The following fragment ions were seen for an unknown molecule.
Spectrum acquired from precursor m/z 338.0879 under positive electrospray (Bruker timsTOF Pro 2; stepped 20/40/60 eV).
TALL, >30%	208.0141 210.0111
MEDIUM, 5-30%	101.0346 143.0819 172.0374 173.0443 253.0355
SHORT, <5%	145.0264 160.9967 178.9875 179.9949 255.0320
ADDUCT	[M+H]+
FORMULA	C13H15ClF3N3O2
SMILES	CC(C)NC(=O)NC(=O)CNc1ccc(Cl)c(C(F)(F)F)c1
